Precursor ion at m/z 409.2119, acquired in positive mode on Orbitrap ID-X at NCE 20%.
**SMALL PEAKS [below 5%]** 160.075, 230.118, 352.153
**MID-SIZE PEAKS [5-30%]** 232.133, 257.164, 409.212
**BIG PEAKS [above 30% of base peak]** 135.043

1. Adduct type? [M+H]+
2. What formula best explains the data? C24H28N2O4
3. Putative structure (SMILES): COc1ccccc1C(=O)N1CCC(COc2ccccc2C(=O)NC2CC2)CC1
